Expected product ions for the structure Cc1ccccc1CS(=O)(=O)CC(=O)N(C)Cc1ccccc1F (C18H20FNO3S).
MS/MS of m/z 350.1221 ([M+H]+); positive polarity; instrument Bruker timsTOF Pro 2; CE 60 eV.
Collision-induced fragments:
[77.039;24 [C6H5+] 79.055;22 [C6H7+] 83.029;4 103.055;17 [C8H7+] 105.070;100 [C8H9+] 109.045;22 [C7H6F+] 183.061;3]
